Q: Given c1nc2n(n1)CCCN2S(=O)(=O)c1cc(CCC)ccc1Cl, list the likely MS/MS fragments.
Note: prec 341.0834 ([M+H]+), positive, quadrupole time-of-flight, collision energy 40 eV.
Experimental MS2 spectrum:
idx	Mass	Int.	assignment
1	341.084	6	C14H18ClN4O2S+
2	277.122	2
3	249.091	5
4	248.083	2
5	124.075	91
6	123.067	100	C5H7N4+
7	109.052	11	C4H5N4+
8	97.064	11
9	96.057	6	C4H6N3+
10	84.056	3	C3H6N3+
11	82.041	4	C3H4N3+
Collision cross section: 172.9
